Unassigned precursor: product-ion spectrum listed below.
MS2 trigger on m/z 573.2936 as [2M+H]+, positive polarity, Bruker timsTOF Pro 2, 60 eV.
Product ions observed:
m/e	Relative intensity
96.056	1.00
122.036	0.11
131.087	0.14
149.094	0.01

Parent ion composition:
C30H37N8O4+
Which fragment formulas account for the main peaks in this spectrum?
131.087 C10H11+; 122.036 C5H4N3O+; 96.056 C4H6N3+
MolecularFormula:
C15H18N4O2
Determine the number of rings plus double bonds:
9
Structure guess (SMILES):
C(CCO)C(NC(=O)Nc1ccnnc1)c1ccccc1
Proposed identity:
1-(4-hydroxy-1-phenylbutyl)-3-(pyridazin-4-yl)urea
